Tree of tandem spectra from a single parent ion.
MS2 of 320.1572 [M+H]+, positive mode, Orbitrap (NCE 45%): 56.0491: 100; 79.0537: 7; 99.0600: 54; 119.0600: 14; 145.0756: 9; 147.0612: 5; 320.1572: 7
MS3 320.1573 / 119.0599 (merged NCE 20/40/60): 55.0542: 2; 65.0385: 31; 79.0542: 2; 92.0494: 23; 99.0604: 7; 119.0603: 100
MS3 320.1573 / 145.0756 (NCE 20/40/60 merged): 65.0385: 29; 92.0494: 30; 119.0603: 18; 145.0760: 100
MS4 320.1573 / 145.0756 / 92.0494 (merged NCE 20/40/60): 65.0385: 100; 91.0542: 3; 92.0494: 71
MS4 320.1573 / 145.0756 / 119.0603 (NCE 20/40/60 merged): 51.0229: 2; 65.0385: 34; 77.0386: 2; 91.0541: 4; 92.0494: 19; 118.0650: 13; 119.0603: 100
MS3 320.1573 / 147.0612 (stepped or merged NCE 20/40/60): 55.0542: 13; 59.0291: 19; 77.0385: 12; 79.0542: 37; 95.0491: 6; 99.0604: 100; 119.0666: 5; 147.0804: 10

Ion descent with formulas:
C17H20F2N3O+, minus C10H13F2NO gives C7H7N2+
C17H20F2N3O+, minus C8H11F2NO gives C9H9N2+, minus C3H3N gives C6H6N+
C17H20F2N3O+, minus C8H11F2NO gives C9H9N2+, minus C2H2 gives C7H7N2+
C17H20F2N3O+, minus C10H11N3 gives C7H9F2O+
- Identify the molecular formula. C17H19F2N3O
- Can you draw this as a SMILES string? FC1(F)CCC(C(=O)N2CC(n3cnc4ccccc43)C2)CC1
